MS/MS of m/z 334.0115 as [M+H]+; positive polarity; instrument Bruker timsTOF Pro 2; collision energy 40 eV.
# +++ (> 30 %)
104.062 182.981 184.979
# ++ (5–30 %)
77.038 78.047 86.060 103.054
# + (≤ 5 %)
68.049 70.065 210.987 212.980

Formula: C12H16BrNO3S
Smiles: Cc1cc(S(=O)(=O)N2CCC(O)C2)c(C)cc1Br
